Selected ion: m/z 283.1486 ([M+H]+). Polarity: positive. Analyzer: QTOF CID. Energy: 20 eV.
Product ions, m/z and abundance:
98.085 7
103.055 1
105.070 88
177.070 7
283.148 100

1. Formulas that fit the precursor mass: C11H23FN2O3S (-0.1 ppm), C12H27O3PS (-1.9 ppm), C19H19FO (-2.4 ppm), C14H22N2O2S (+4.0 ppm), C13H24ClFO3 (+5.4 ppm); 22 CHNOPSFCl formulas within 10 ppm
2. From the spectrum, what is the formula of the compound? C14H22N2O2S
3. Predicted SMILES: O=S(C)(=O)N1CCCN(Cc2ccccc2C)CC1
